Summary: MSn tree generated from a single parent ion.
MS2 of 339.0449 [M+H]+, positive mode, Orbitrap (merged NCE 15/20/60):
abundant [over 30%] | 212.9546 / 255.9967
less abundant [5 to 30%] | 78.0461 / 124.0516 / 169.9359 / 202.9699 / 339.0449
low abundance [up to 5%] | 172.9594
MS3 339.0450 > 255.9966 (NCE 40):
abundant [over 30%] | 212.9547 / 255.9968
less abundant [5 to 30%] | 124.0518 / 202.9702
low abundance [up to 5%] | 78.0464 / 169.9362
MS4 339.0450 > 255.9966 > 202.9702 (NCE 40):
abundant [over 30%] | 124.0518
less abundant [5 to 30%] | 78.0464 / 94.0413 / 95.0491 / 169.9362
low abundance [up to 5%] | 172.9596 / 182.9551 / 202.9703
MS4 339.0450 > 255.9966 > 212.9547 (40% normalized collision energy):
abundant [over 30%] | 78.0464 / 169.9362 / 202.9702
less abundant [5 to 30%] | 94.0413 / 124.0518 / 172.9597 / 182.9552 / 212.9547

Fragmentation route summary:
C13H16BrN4O2+ -(C3H5N3)-> C10H11BrNO2+ -(C3H3N)-> C7H8BrO2+
C13H16BrN4O2+ -(C3H5N3)-> C10H11BrNO2+ -(C2H5N)-> C8H6BrO2+
FORMULA	C13H15BrN4O2
SMILES	N(CCn1cnnc1C)C(=O)c1cc(Br)cc(OC)c1
